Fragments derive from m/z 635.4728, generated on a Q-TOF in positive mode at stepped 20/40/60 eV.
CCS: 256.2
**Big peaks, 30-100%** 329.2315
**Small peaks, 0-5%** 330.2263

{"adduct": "[2M+Na]+", "formula": "C17H30N4O"}
